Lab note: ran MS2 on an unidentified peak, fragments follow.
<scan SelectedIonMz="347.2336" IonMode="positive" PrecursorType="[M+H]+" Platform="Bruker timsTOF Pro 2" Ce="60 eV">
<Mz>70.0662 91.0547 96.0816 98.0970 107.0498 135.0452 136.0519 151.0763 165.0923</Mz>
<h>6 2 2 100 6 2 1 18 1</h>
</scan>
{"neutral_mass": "346.2256", "precursor_ion": "C20H31N2O3+", "fragments": "151.0763 C9H11O2+, 107.0498 C7H7O+, 98.0970 C6H12N+", "diagnostic_ions": "107.0498 = hydroxybenzyl", "formula": "C20H30N2O3", "rdbe": "7", "groups": "amide; methoxy; tertiary amine; benzene ring; piperidine", "smiles": "COc1ccc(CCC2CCCCN2CC(=O)N2CCC2)cc1OC"}
